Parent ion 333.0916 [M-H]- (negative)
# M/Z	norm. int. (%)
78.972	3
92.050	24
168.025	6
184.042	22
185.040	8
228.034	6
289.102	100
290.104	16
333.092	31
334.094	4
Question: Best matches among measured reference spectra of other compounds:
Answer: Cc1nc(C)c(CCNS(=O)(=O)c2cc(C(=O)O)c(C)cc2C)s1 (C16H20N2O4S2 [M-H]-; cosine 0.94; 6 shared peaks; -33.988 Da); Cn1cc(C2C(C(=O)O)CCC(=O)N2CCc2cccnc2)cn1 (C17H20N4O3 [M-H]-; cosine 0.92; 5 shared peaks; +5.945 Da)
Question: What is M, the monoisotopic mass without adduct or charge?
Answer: 334.0987
Question: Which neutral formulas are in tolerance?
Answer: C16H18N2O4S (+0.4 ppm), C19H14F4O (+2.4 ppm), C8H18Cl2F2N8 (-3.2 ppm), C15H21F2O2PS (+6.2 ppm); 85 CHNOPSFCl formulas within 10 ppm
Question: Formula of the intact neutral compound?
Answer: C16H18N2O4S
Question: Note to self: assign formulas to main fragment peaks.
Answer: 289.102 C15H17N2O2S-, 228.034 C9H10NO4S-, 92.050 C6H6N-
Question: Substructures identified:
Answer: carboxylic acid; sulfonamide; benzene ring; pyridine
Question: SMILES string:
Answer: N(CCc1ccccn1)S(=O)(=O)c1ccc(CC)c(C(=O)O)c1
Question: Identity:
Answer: 2-ethyl-5-{[2-(pyridin-2-yl)ethyl]sulfamoyl}benzoic acid
Question: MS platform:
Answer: Bruker timsTOF Pro 2
Question: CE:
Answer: 20 eV
Question: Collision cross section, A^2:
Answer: 194.2
